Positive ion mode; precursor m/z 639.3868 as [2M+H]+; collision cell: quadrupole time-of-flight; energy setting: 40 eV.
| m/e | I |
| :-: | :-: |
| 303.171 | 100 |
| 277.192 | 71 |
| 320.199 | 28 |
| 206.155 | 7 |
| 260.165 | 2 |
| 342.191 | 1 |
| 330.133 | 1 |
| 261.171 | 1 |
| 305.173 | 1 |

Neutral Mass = 319.1896
Formula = C17H25N3O3
Smiles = COc1cccc(CC2CCN(C(=O)CCNC(N)=O)CC2)c1
